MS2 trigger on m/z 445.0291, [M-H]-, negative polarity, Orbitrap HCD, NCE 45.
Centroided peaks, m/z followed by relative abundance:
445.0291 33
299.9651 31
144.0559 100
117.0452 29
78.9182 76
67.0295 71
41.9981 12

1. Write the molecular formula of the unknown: C22H15BrN4O2
2. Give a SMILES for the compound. O=C(Nc1ccc(C(=O)c2ccc(Br)cc2)cc1)c1ccc(-n2cccn2)nc1
